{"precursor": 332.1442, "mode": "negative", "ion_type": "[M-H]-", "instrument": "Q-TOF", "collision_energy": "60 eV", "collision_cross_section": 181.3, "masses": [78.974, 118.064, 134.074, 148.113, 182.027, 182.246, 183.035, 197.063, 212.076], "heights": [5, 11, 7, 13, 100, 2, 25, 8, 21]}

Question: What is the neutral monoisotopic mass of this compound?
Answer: 333.1511
Question: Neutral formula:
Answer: C17H23N3O2S
Question: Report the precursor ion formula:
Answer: C17H22N3O2S-
Question: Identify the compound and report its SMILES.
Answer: CCC(C)c1ccc(S(=O)(=O)NC(C)c2nccnc2C)cc1
